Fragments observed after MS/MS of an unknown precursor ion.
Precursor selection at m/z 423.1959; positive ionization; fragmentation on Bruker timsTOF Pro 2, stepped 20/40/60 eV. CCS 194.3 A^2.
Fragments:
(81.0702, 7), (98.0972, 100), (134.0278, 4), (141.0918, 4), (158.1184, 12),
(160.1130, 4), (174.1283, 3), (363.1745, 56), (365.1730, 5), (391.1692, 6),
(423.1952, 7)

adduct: [M+H]+
precursor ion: C21H31N2O5S+
fragments: 391.1692 C20H27N2O4S+, 363.1745 C19H27N2O3S+, 158.1184 C8H16NO2+, 98.0972 C6H12N+, 81.0702 C6H9+
formula: C21H30N2O5S
smiles: COC(=O)C1(NC(=O)CCc2ccc(S(=O)(=O)N3CCCC3)cc2)CCCCC1
